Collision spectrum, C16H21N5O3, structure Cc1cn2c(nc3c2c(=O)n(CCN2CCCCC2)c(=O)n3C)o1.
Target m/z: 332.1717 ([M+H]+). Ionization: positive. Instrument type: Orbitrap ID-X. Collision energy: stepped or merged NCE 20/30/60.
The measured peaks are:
INTENSE (over 30%): 247.0825 [C11H11N4O3+], 332.1716 [C16H22N5O3+]
MODERATE (5 to 30%): 178.0611, 203.0563 [C9H7N4O2+]
FAINT (up to 5%): 105.0446, 150.0660, 175.0615 [C8H7N4O+], 175.0979, 176.0819, 205.0718 [C9H9N4O2+], 221.0670 [C9H9N4O3+]
